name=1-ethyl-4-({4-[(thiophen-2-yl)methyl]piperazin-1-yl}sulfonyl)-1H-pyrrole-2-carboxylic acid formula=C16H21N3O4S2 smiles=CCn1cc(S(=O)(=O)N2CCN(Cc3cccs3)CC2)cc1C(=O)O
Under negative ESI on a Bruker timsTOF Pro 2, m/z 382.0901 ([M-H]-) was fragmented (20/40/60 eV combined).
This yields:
+++, >30%: [310.070]
++, 5-30%: [128.989 338.100 382.091]
+, <5%: [81.022 158.028]
